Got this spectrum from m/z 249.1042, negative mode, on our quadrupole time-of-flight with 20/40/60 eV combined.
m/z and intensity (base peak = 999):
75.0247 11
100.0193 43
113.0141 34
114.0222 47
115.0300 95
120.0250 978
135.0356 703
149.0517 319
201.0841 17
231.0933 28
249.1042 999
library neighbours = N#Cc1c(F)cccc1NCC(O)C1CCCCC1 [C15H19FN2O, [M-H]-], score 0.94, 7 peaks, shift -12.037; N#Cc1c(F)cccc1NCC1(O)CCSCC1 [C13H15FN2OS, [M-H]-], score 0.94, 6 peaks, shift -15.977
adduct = [M-H]-
formula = C13H15FN2O2
fragments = 149.0517 C8H6FN2-, 135.0356 C7H4FN2-, 120.0250 C7H3FN-
smiles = N#Cc1c(F)cccc1NCC1(O)CCOCC1
name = 2-fluoro-6-{[(4-hydroxyoxan-4-yl)methyl]amino}benzonitrile
